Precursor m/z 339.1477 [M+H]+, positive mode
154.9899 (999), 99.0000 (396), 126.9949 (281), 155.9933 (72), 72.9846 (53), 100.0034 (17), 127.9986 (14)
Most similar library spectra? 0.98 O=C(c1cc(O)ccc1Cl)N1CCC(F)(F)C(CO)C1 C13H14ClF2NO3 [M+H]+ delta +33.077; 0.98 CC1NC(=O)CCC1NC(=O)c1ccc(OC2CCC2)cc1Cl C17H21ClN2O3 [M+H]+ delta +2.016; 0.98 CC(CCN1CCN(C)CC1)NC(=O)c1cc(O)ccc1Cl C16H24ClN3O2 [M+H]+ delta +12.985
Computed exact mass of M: 338.1397
Elemental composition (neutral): C17H23ClN2O3
Major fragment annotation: 154.9899 C7H4ClO2+, 126.9949 C6H4ClO+, 99.0000 C5H4Cl+
Which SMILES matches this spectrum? CNC(=O)C1(C)CCN(C(=O)c2ccc(OC(C)C)cc2Cl)C1
Instrument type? Bruker timsTOF Pro 2
Collision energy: 60 eV
Collision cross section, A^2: 183.0
